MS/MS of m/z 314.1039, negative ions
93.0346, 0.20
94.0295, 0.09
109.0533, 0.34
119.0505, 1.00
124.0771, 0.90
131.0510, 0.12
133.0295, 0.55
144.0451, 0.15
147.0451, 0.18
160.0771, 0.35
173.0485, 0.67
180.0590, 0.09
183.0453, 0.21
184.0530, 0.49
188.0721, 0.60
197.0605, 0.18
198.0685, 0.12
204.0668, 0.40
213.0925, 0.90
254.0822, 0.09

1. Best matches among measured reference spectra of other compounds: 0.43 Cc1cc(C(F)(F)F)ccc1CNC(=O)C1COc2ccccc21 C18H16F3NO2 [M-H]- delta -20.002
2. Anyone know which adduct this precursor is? [M-H]-
3. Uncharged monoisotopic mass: 315.1107
4. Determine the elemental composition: C17H17NO5
5. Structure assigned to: 5-{[1-(2,3-dihydro-1-benzofuran-3-yl)-N-methylformamido]methyl}-2-methylfuran-3-carboxylic acid
6. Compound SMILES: Cc1oc(CN(C)C(=O)C2COc3ccccc32)cc1C(=O)O
7. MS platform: Bruker timsTOF Pro 2
8. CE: 40 eV
9. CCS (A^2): 184.8
